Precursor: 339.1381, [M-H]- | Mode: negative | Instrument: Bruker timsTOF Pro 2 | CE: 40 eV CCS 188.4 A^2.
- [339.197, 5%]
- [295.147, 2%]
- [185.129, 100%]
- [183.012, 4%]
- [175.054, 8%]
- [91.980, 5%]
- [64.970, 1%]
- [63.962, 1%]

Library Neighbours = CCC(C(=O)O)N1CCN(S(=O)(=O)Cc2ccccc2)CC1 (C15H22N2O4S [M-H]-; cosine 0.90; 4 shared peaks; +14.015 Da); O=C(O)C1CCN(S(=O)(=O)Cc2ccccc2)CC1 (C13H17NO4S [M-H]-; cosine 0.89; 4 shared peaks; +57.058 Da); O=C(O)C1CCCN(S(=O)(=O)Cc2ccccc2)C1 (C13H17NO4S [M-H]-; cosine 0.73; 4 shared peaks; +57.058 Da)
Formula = C16H24N2O4S
Fragments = 185.129 C9H17N2O2-, 175.054 C6H11N2O2S-, 91.980 CH2NO2S-
Smiles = CCCC(C(=O)O)N1CCN(S(=O)(=O)Cc2ccccc2)CC1
